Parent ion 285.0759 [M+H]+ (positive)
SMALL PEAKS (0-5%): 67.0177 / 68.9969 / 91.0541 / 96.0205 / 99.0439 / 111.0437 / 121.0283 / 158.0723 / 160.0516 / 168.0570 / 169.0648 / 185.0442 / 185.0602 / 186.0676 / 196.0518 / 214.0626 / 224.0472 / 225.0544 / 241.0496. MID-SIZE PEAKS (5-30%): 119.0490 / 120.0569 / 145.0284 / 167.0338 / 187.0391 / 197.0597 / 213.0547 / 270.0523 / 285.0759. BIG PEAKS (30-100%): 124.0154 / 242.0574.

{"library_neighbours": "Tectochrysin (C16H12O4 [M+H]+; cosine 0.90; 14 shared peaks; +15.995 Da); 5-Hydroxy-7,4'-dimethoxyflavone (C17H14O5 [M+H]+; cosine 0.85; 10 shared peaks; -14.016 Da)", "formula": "C16H12O5", "fragments": "270.0523 C15H10O5+; 242.0574 C14H10O4+; 145.0284 C9H5O2+; 119.0490 C8H7O+", "rdbe": "11", "name": "Genkwanin", "smiles": "COc1cc(O)c2c(=O)cc(-c3ccc(O)cc3)oc2c1", "reported_from": "Salvia rosmarinus, Daphne genkwa, among others", "instrument": "Orbitrap ID-X", "collision_energy": "60% (normalized)"}
